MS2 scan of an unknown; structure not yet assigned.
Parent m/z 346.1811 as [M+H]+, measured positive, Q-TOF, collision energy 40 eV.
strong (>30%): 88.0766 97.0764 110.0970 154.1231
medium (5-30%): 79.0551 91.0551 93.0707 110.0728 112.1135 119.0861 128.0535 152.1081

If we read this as [M+H]+, the neutral should be 346.1811 - 1.0073 = 345.1738 Da.
44 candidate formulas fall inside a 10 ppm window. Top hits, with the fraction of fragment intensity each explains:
C13H24FN7OS -2.6 ppm, 100%
C13H21F2N7O2 +3.9 ppm, 100%
C15H27N3O4S +4.6 ppm, 100%
No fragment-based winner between C15H27N3O4S and C13H21F2N7O2; C15H27N3O4S is assigned (+4.6 ppm, RDBE 4).
Subformula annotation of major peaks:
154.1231 C9H16NO+, loss of C6H12N2O3S
152.1081 C9H14NO+, loss of C6H14N2O3S
119.0861 C9H11+, loss of C6H17N3O4S
112.1135 C7H14N+, loss of C8H14N2O4S
110.0970 C7H12N+, loss of C8H16N2O4S
97.0764 C5H9N2+, loss of C10H19NO4S
93.0707 C7H9+, loss of C8H19N3O4S
91.0551 C7H7+, loss of C8H21N3O4S
88.0766 C4H10NO+, loss of C11H18N2O3S
Parts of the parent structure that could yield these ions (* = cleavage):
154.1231 *N1CCCC2(CCOCC2)C1
152.1081 *N1CCCC2(CCOCC2)C1
97.0764 *CCN(*)CCC#N
88.0766 *CN(*)CCOC
Taken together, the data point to COCCN(CCC#N)S(=O)(=O)N1CCCC2(CCOCC2)C1 (C15H27N3O4S).
